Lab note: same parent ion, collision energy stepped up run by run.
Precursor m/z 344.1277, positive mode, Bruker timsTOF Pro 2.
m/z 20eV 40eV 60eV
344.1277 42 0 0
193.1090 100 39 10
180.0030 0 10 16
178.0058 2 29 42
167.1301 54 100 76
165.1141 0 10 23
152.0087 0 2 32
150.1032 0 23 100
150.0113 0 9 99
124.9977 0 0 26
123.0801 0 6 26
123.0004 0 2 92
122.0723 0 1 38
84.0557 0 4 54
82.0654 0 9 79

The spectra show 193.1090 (C9H13N4O+) as the strongest signal at low energy, with 150.1032 (C8H12N3+) taking its place at high energy.
1. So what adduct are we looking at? [M+H]+
2. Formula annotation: C17H18ClN5O
3. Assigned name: 3-chloro-2-[4-(4-methyl-4H-1,2,4-triazol-3-yl)piperidine-1-carbonyl]-1H-indole
4. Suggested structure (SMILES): Cn1cnnc1C1CCN(C(=O)c2[nH]c3ccccc3c2Cl)CC1
